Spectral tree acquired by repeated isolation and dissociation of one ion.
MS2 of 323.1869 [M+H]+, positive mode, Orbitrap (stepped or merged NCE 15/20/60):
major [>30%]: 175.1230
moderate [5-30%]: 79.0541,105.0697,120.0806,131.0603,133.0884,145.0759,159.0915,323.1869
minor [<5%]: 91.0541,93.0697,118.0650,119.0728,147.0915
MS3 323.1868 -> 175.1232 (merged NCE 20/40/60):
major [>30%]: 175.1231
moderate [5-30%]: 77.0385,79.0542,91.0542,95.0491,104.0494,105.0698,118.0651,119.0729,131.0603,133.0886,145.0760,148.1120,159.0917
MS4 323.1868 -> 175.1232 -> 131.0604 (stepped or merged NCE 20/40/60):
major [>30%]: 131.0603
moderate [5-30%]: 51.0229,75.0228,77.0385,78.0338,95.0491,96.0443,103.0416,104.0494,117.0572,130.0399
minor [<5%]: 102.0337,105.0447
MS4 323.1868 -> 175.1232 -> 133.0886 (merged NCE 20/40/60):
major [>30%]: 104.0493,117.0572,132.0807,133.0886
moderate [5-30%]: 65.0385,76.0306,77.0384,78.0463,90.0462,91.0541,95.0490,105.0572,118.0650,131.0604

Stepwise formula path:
C19H23N4O+ -(C8H8N2O)-> C11H15N2+ -(C3H8)-> C8H7N2+
C19H23N4O+ -(C8H8N2O)-> C11H15N2+ -(C2H4N)-> C9H11N+
Formula	C19H22N4O
Smiles	CCN(CC)c1ccc(C=Nn2c(C)cc(C)c(C#N)c2=O)cc1
